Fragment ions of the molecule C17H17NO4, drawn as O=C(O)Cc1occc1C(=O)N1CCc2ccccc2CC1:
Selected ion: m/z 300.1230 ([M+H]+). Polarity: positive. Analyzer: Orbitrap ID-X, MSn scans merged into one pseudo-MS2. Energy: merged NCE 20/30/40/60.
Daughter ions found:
INTENSE, >30% at m/z 109.0283 254.1175.
MODERATE, 5-30% at m/z 43.0179 53.0386 91.0542 119.0854 125.0232 148.1120 282.1125 300.1229.
FAINT, <5% at m/z 97.0283 153.0181.
